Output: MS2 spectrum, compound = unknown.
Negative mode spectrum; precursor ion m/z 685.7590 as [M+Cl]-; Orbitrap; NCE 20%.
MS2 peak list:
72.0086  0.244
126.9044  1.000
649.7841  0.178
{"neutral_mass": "650.7901", "precursor_ion": "C15H12ClI3NO4-", "fragments": "649.7841 C15H11I3NO4-; 126.9044 I-; 72.0086 C2H2NO2-", "neutral_losses": "ClH (hydrogen chloride) to 649.7841", "diagnostic_ions": "126.9044 = iodide", "formula": "C15H12I3NO4", "rdbe": "9", "class": "Amino acids, peptides, and analogues", "np_class": "Amino acids and Peptides > Small peptides", "groups": "carboxylic acid, phenol, primary amine, benzene ring", "smiles": "NC(Cc1cc(I)c(Oc2ccc(O)c(I)c2)c(I)c1)C(=O)O", "name": "liothyronine"}
